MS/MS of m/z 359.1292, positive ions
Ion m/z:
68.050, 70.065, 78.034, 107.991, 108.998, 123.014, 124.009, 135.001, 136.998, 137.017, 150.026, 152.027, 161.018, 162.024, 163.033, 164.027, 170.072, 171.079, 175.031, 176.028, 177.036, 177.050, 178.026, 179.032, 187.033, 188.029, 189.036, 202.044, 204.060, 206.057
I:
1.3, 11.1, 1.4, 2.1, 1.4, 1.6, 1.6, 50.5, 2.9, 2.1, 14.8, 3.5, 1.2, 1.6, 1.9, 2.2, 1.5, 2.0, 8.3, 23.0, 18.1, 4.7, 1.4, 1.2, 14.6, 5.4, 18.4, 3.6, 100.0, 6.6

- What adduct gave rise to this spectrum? [M+H]+
- Elemental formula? C16H18N6O2S
- Molecular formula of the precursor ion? C16H19N6O2S+
- What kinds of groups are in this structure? amide; pyrrolidine; thiophene; pyrimidine
- Proposed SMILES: Cc1noc(C(C)NC(=O)C2CCCN2c2ncnc3sccc23)n1
- Identify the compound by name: N-[1-(3-methyl-1,2,4-oxadiazol-5-yl)ethyl]-1-{thieno[2,3-d]pyrimidin-4-yl}pyrrolidine-2-carboxamide
- Instrument: Bruker timsTOF Pro 2
- Collision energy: 60 eV
- CCS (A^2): 182.3
